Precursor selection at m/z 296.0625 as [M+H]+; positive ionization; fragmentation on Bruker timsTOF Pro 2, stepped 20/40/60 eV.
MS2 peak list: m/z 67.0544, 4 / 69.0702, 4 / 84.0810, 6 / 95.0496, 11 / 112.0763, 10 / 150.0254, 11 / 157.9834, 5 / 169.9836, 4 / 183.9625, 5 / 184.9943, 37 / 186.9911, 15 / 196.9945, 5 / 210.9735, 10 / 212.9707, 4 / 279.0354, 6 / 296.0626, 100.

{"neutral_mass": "295.0546", "formula": "C13H14ClN3OS", "fragments": "184.9943 C7H6ClN2S+; 150.0254 C7H6N2S+; 95.0496 C6H7O+", "diagnostic_ions": "84.0810 = tetrahydropyridinium (piperidine type)", "smiles": "O=C1CCCC(CNc2nc3cc(Cl)ccc3s2)N1"}
